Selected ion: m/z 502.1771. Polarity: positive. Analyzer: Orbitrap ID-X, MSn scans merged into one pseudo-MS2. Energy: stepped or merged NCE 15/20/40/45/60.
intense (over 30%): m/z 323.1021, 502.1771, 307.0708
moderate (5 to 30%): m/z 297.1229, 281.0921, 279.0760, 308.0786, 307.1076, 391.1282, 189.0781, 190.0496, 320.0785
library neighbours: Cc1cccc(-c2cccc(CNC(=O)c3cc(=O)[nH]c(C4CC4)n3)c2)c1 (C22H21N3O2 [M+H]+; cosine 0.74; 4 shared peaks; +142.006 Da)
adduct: [M+H]+
formula: C28H24FN3O5
class: Organooxygen compounds / Ethers
smiles: COc1cc2nccc(Oc3ccc(NC(=O)C4(C(=O)Nc5ccc(F)cc5)CC4)cc3)c2cc1OC
name: Cabozantinib
